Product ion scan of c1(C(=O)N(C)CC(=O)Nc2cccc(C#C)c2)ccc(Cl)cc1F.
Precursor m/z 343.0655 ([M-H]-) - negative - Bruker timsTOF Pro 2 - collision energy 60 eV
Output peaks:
m/z;Abundance;assignment
108.9851;100;C6H2Cl-
116.0506;81;C8H6N-
128.9915;65;C6H3ClF-
142.0297;4;C9H4NO-
144.0440;4;C9H6NO-
198.0419;2;C11H6N2O2-
